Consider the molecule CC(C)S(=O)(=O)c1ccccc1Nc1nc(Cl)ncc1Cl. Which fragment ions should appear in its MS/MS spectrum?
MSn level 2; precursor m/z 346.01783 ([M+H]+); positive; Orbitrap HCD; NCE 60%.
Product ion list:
+++ (> 30 %): m/z 237.99348
++ (5–30 %): m/z 134.00591; 152.01640; 161.01674; 194.97790; 203.02464; 212.98853; 221.98892; 285.96063
+ (≤ 5 %): m/z 160.00885; 169.98257; 204.03189
